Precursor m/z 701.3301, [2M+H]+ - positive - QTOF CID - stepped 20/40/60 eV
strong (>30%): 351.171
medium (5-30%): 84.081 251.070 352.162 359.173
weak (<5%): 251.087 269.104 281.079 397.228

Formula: C21H22N2O3
Substructure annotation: amide; methoxy; secondary amine; benzene ring; piperidine; furan
Structure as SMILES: COc1ccccc1-c1cccc2cc(C(=O)NC3CCNCC3)oc12
